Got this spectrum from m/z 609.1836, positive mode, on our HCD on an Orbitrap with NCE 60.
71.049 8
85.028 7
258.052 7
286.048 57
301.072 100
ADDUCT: [M+H]+
FORMULA: C28H32O15
FRAGMENTS: 301.072 C16H13O6+, 286.048 C15H10O6+, 258.052 C14H10O5+, 71.049 C4H7O+
NP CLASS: Shikimates and Phenylpropanoids; Flavonoids
NAME: diosmin
SMILES: COc1ccc(-c2cc(=O)c3c(O)cc(OC4OC(COC5OC(C)C(O)C(O)C5O)C(O)C(O)C4O)cc3o2)cc1O
REPORTED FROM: Citrus reticulata, Citrus deliciosa and others
